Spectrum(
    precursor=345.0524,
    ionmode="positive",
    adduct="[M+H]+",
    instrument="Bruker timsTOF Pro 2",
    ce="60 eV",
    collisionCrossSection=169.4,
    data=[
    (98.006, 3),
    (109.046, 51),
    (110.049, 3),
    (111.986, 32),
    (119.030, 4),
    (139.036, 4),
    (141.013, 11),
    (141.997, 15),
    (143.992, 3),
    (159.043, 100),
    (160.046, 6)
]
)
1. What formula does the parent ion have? C14H12F3N2O3S+
2. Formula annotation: C14H11F3N2O3S
3. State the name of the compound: 2-({2-[2-(trifluoromethyl)phenyl]acetamido}methyl)-1,3-thiazole-4-carboxylic acid
4. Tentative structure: O=C(Cc1ccccc1C(F)(F)F)NCc1nc(C(=O)O)cs1
